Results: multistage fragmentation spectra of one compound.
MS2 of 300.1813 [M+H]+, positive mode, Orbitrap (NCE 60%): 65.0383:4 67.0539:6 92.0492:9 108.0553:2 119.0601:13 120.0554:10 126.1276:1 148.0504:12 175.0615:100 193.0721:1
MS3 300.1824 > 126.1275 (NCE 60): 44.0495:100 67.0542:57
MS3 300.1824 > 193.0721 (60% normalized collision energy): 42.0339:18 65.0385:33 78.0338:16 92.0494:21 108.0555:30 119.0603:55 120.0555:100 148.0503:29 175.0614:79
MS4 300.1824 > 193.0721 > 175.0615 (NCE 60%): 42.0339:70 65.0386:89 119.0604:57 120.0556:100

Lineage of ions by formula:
C16H22N5O+ -(C8H6N4O)-> C8H16N+
- Elemental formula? C16H21N5O
- Annotation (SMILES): c1n[nH]c(-c2ccn(C)n2)c1C(=O)NC1CC12CCCCC2
